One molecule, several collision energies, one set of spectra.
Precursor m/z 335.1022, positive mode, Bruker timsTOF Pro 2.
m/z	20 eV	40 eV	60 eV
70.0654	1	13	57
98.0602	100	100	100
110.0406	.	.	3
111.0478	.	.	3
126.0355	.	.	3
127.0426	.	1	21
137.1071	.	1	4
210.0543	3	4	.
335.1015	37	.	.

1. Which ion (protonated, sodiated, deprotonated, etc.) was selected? [M+H]+
2. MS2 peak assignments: 127.0426 C6H6FNO+; 98.0602 C5H8NO+; 70.0654 C4H8N+
3. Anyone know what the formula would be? C14H14F4N2O3
4. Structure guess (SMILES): O=C1CCCC(C(=O)Nc2ccc(F)cc2OCC(F)(F)F)N1
